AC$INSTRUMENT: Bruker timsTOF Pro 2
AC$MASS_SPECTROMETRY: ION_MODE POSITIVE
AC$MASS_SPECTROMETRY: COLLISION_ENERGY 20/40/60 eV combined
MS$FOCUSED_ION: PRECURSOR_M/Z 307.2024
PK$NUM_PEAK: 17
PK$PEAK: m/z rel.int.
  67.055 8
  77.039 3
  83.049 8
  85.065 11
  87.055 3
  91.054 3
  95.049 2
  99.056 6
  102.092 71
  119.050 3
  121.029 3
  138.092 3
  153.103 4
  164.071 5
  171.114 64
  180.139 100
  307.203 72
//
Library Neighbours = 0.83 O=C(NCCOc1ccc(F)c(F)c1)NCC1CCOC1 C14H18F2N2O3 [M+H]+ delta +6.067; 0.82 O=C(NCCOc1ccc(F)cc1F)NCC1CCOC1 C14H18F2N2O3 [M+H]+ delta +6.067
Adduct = [M+H]+
Formula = C17H26N2O3
Fragments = 180.139 C11H18NO+, 171.114 C8H15N2O2+, 164.071 C9H10NO2+, 102.092 C5H12NO+, 99.056 C4H7N2O+, 85.065 C5H9O+, 83.049 C5H7O+, 67.055 C5H7+
Diagnostic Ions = 91.054 = benzyl/tropylium; 77.039 = phenyl
Groups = urea, benzene ring
Smiles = CC(C)c1ccccc1OCCNC(=O)NCC1CCOC1
Name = 3-[(oxolan-3-yl)methyl]-1-{2-[2-(propan-2-yl)phenoxy]ethyl}urea
